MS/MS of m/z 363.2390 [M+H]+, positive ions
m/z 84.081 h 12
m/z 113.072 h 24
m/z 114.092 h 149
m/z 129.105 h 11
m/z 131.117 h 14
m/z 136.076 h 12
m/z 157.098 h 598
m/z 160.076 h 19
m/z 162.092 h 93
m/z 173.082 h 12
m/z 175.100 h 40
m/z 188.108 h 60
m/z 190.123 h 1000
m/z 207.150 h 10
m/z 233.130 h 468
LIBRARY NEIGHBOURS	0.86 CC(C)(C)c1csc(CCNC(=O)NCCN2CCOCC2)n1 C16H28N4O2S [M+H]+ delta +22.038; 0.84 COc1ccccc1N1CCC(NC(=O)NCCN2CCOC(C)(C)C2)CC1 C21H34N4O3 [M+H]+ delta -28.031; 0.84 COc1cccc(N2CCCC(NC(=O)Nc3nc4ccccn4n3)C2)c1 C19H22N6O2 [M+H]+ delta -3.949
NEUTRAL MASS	362.2318
FORMULA	C19H30N4O3
FRAGMENTS	233.130 C13H17N2O2+; 190.123 C12H16NO+; 162.092 C10H12NO+; 157.098 C7H13N2O2+; 114.092 C6H12NO+
SMILES	COc1cccc(N2CCCC(NC(=O)NCCN3CCOCC3)C2)c1
INSTRUMENT	Bruker timsTOF Pro 2
COLLISION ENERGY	40 eV
CCS	271.3
